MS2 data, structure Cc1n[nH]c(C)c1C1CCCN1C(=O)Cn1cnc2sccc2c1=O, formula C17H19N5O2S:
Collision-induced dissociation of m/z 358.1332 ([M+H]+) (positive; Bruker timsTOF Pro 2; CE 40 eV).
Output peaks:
195.0036:2% | 193.0071:30% | 167.0089:6% | 166.1342:3% | 165.0123:100% | 149.1079:7% | 135.0015:22%
